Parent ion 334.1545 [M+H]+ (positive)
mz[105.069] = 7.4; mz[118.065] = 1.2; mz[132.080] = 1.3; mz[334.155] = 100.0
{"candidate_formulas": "C10H25F2N5OS2 (+1.1 ppm), C20H19N3O2 (-1.5 ppm), C13H24F4NO2P (-2.6 ppm), C14H24ClF4NO (-3.1 ppm), C15H22F3N3S (-4.3 ppm); 22 CHNOPSFCl formulas within 5 ppm", "formula": "C20H19N3O2", "fragments": "105.069 C8H9+", "groups": "methoxy; tertiary amine; nitrile; benzene ring", "smiles": "COc1c(C#N)cc(C#N)cc1OCCCN1Cc2ccccc2C1", "instrument": "Orbitrap ID-X", "collision_energy": "NCE 20"}
